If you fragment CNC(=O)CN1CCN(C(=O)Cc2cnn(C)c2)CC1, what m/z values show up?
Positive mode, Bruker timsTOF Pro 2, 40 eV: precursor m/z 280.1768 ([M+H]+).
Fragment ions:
{"ions": [[99.092,100],[95.061,94],[158.129,11],[166.098,6],[221.140,5],[192.113,4],[123.056,4],[70.066,4]]}
Collision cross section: 167.2
